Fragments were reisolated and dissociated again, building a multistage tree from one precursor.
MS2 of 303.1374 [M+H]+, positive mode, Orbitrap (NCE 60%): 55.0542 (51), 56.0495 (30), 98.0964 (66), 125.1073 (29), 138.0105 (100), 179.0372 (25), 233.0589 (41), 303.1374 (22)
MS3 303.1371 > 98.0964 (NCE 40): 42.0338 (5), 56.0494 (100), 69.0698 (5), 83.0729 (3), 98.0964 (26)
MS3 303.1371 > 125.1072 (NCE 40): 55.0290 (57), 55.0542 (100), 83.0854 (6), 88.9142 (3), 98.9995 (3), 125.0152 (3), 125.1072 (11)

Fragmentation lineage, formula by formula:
C16H20ClN4+ -(C10H8ClN3)-> C6H12N+
Formula	C16H19ClN4
Smiles	Cc1nnc(-c2cccc(Cl)c2)nc1N1CCC(C)CC1
